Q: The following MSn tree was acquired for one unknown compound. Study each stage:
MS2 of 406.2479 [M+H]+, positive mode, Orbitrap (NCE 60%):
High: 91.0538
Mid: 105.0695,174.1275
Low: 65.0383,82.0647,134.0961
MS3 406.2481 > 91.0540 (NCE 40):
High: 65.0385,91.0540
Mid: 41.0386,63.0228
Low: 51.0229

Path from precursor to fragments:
C25H32N3O2+ -(C18H25N3O2)-> C7H7+
- Determine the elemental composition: C25H31N3O2
- Please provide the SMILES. O=C(NC1CCN(Cc2ccccc2)CC1)C1CC(=O)N(CCc2ccccc2)C1
- Record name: N-(1-BENZYLPIPERIDIN-4-YL)-5-OXO-1-(2-PHENYLETHYL)PYRROLIDINE-3-CARBOXAMIDE
